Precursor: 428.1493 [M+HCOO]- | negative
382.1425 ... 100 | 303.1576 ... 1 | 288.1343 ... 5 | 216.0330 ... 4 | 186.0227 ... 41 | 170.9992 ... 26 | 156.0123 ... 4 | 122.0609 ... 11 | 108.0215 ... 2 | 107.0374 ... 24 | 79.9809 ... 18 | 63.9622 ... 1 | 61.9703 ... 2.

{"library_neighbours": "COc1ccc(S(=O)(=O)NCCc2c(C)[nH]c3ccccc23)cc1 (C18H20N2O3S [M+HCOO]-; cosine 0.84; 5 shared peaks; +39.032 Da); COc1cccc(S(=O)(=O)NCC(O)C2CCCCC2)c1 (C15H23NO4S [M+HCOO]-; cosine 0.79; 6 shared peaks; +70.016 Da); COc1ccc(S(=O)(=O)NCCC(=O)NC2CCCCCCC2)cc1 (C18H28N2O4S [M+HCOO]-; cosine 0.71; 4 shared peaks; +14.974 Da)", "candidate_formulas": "C17H25N3O5S (-1.0 ppm), C25H21NO3 (-2.7 ppm), C17H28ClF2NO2S (+3.6 ppm); 47 CHNOPSFCl formulas within 5 ppm", "formula": "C17H25N3O5S", "precursor_ion": "C18H26N3O7S-", "class": "Benzenoids > Benzene and substituted derivatives > Benzenesulfonamides", "smiles": "C=CCN1CCCC1CNC(=O)c1cc(S(N)(=O)=O)cc(OC)c1OC", "name": "Veralipride", "instrument": "Orbitrap ID-X, MSn scans merged into one pseudo-MS2", "collision_energy": "NCE 15/20/40/60 merged"}
